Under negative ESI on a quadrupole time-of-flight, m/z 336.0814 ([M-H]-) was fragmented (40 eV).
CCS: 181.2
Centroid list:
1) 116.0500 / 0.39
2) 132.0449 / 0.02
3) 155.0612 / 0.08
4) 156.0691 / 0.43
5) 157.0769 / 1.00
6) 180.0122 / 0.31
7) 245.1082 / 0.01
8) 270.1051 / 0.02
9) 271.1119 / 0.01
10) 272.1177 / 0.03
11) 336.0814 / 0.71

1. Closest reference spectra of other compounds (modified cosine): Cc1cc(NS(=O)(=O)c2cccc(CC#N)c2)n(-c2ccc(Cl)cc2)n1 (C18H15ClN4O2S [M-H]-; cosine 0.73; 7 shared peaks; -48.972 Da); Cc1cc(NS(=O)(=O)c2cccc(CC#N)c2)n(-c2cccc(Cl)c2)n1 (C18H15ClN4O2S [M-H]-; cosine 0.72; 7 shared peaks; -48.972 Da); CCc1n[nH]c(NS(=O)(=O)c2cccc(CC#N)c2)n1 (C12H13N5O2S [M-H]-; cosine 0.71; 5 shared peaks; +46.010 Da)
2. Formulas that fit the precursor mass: C18H15N3O2S (+0.5 ppm), C10H19N5O4S2 (+2.5 ppm), C11H18ClFN5O2P (+4.8 ppm), C16H14F3N3S (+7.8 ppm); 83 CHNOPSFCl formulas within 10 ppm
3. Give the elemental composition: C18H15N3O2S
4. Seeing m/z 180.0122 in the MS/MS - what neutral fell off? C10H8N2
5. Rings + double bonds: 13
6. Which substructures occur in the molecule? aniline nitrogen, nitrile, sulfonamide, benzene ring, pyridine
7. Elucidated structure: Cc1ccc(NS(=O)(=O)c2ccc(CC#N)cc2)c2cccnc12
